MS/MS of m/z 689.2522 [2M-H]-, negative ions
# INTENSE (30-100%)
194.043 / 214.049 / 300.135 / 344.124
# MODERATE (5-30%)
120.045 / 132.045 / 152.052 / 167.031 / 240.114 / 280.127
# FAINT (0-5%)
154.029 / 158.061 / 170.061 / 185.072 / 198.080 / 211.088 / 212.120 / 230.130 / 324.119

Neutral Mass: 345.1300
Formula: C15H18F3N3O3
Fragments: 240.114 C14H14N3O-; 194.043 C10H6F2NO-; 120.045 C7H6NO-
Smiles: OC(=O)c1cccc(C(=O)NCC(N2CCNCC2)C(F)(F)F)c1
Instrument: Bruker timsTOF Pro 2
Collision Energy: 60 eV
Ccs: 244.3
